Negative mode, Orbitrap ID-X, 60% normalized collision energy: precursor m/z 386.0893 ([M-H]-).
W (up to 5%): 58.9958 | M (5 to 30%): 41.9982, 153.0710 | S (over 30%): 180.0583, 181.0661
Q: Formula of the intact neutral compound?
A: C20H21NO3S2
Q: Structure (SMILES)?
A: O=C(NCC1(O)CSCCSC1)C1c2ccccc2Oc2ccccc21
